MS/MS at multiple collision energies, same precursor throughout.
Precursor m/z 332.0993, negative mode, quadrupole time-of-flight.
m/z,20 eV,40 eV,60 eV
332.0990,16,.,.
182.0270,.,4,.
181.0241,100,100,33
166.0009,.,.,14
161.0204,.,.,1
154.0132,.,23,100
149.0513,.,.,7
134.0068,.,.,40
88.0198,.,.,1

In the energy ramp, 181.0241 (C8H6FN2S-) starts as the base peak and 154.0132 (C7H5FNS-) ends as it.
adduct: [M-H]-
fragments: 181.0241 C8H6FN2S-, 166.0009 C7H3FN2S-, 154.0132 C7H5FNS-, 134.0068 C7H4NS-
formula: C15H16FN5OS
smiles: n1(CCCNC(=O)Nc2nc3cc(F)c(C)cc3s2)ccnc1
